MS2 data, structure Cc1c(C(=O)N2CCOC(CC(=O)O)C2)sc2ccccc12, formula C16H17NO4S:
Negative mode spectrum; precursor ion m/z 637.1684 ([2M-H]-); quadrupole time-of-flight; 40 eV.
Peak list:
[86.026,3] (C3H4NO2-)
[147.027,40] (C9H7S-)
[191.017,63]
[234.055,7]
[318.081,100] (C16H16NO4S-)
Ion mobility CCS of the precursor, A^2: 232.1
